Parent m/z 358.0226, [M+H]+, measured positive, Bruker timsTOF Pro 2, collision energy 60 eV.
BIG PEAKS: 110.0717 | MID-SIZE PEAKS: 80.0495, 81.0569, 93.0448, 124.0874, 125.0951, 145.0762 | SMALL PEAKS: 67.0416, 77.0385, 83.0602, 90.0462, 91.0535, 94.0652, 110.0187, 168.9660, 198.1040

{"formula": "C13H16BrN3O2S", "name": "2-bromo-3-methyl-N-[3-(propan-2-yl)-1H-pyrazol-5-yl]benzene-1-sulfonamide", "smiles": "Cc1cccc(S(=O)(=O)Nc2cc(C(C)C)n[nH]2)c1Br"}
